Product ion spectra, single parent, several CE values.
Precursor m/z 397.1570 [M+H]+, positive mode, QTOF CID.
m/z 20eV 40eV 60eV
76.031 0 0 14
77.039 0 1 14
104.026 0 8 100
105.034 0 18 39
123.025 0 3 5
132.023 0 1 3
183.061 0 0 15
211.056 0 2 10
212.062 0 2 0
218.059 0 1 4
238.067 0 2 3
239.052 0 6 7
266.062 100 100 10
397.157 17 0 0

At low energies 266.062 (C16H9FNO2+) dominates the spectrum; 104.026 (C7H4O+) does so at high energies.
1. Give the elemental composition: C22H21FN2O4
2. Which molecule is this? (diethylcarbamoyl)methyl 2-[5-(4-fluorophenyl)-1,3-oxazol-2-yl]benzoate
3. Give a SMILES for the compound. CCN(CC)C(=O)COC(=O)c1ccccc1-c1ncc(-c2ccc(F)cc2)o1
